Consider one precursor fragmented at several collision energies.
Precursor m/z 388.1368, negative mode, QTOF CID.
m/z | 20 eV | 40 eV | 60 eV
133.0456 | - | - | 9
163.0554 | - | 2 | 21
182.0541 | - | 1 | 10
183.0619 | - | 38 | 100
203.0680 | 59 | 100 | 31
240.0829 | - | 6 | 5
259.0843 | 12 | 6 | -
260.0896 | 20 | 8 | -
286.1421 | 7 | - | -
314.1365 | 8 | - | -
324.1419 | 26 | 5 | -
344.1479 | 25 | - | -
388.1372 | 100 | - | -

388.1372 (C21H20F2NO4-) dominates at low energy and 183.0619 (C13H8F-) at high energy.
- What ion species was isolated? [M-H]-
- Proposed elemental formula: C21H21F2NO4
- SMILES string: Cc1cc(F)ccc1-c1ccc(C(=O)N(CC(=O)O)C2CCOCC2)cc1F
- Best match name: 2-(1-{2,4'-difluoro-2'-methyl-[1,1'-biphenyl]-4-yl}-N-(oxan-4-yl)formamido)acetic acid
